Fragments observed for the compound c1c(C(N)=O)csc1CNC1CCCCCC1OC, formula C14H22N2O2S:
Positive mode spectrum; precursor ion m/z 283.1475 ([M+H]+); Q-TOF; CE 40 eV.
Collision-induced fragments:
{mz[85.011]=9;mz[95.086]=4;mz[97.011]=5;mz[112.022]=5;mz[113.006]=77;mz[115.002]=4;mz[122.990]=2;mz[140.017]=100;mz[142.013]=6}
Collision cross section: 169.0
